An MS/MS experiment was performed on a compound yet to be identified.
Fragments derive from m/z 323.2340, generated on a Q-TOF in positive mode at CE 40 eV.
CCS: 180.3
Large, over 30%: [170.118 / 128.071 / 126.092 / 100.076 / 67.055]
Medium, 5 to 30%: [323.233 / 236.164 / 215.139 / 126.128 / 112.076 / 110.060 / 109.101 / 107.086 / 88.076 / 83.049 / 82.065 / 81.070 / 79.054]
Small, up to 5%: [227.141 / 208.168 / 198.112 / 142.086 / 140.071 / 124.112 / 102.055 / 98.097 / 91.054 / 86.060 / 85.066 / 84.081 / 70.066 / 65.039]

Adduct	[M+H]+
Formula	C18H30N2O3
Smiles	O=C(NCC1(CC2CC2)CC1)C1CCC(CN2CCOCC2)O1
Name	rac-(2R,5S)-N-{[1-(cyclopropylmethyl)cyclopropyl]methyl}-5-[(morpholin-4-yl)methyl]oxolane-2-carboxamide
